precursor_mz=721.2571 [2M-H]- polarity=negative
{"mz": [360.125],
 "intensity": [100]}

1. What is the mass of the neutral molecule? 361.1326
2. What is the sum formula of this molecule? C19H20FNO5
3. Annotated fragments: 360.125 C19H19FNO5-
4. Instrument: Bruker timsTOF Pro 2
5. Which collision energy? 20 eV
6. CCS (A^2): 257.1
